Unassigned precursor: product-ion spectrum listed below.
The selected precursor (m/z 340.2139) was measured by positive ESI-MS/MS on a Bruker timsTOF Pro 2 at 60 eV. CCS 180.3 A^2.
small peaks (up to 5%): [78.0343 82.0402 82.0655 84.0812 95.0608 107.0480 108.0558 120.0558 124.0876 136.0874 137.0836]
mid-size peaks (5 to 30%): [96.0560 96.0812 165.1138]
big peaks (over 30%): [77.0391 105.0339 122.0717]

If [M+H]+ is correct, the neutral compound is 340.2139 - 1.0073 = 339.2066 Da.
Formula: C19H25N5O, +2.1 ppm, RDBE 10 (one of 21 candidates at 10 ppm).
Main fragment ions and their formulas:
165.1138 C8H13N4+, loss of C11H13NO
136.0874 C7H10N3+, loss of C12H16N2O
122.0717 C6H8N3+, loss of C13H18N2O
105.0339 C7H5O+, loss of C12H21N5; benzoyl
96.0812 C6H10N+, loss of C13H16N4O
96.0560 C4H6N3+, loss of C15H20N2O
95.0608 C5H7N2+, loss of C14H19N3O
78.0343 C5H4N+, loss of C14H22N4O
77.0391 C6H5+, loss of C13H21N5O; phenyl
Substructures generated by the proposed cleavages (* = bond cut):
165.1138 *CN1CCCC(c2nnc[nH]2)C1
136.0874 *CCCC(C*)c1nnc[nH]1
105.0339 *C(=O)c1ccccc1
96.0812 *CN1CCCC(*)C1
Structure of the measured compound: 1-[(1-benzoylpyrrolidin-3-yl)methyl]-3-(4H-1,2,4-triazol-3-yl)piperidine, C19H25N5O, O=C(c1ccccc1)N1CCC(CN2CCCC(c3nnc[nH]3)C2)C1.
